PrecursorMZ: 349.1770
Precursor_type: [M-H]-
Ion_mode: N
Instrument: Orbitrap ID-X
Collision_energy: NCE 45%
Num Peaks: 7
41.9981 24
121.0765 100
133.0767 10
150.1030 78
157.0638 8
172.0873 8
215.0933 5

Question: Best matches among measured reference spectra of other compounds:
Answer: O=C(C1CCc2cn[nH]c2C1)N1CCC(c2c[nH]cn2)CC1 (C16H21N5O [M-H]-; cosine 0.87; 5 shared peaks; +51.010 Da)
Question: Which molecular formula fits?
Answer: C19H22N6O
Question: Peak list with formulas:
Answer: 150.1030 C8H12N3-, 121.0765 C7H9N2-, 41.9981 CNO-
Question: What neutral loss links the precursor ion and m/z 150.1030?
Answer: C11H9N3O
